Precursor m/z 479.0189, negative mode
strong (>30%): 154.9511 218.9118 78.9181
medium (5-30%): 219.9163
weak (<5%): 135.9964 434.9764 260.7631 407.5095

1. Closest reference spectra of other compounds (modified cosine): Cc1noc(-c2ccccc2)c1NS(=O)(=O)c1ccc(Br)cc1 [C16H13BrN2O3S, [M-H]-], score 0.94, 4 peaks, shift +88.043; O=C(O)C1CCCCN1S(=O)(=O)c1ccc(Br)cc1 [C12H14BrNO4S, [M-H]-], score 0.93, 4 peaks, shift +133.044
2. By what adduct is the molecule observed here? [M-H]-
3. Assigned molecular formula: C19H18BrFN4O3S
4. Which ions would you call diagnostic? 78.9181 = bromide
5. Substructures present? amide; sulfone; benzene ring; aryl fluoride; aryl bromide
6. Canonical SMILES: O=C(CCCS(=O)(=O)c1ccc(Br)cc1)Nc1ncn(Cc2cccc(F)c2)n1
7. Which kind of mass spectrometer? Bruker timsTOF Pro 2
8. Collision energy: 40 eV
9. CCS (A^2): 203.7
